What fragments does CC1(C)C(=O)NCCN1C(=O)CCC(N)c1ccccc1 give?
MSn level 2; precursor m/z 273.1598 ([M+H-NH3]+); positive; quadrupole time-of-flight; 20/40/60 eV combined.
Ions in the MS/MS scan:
273.1605 938 C16H21N2O2+
245.1657 585 C15H21N2O+
188.1073 999 C12H14NO+
187.1232 152 C12H15N2+
145.0652 136 C10H9O+
129.1027 174 C6H13N2O+
127.0545 202 C10H7+
117.0701 880 C9H9+
115.0544 528 C9H7+
112.0758 290 C6H10NO+
91.0544 284 C7H7+
